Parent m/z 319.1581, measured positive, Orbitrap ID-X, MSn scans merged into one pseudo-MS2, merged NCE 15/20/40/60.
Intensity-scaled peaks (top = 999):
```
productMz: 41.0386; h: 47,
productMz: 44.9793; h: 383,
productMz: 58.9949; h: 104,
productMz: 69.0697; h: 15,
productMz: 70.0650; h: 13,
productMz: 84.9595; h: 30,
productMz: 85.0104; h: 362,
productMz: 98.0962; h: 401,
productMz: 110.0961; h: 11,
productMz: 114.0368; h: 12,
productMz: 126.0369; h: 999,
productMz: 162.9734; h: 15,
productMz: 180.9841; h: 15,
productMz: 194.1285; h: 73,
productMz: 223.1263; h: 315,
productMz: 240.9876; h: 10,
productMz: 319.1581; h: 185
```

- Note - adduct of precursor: [M+H]+
- What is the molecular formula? C16H22N4OS
- Formula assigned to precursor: C16H23N4OS+
- Fragmentation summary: 223.1263 C12H19N2S+, 194.1285 C10H16N3O+, 126.0369 C6H8NS+, 98.0962 C6H12N+, 41.0386 C3H5+
- Present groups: tertiary amine, piperidine, thiazole
- Deduced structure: Cc1nc(C)c(CN2CCC(COc3cnccn3)CC2)s1
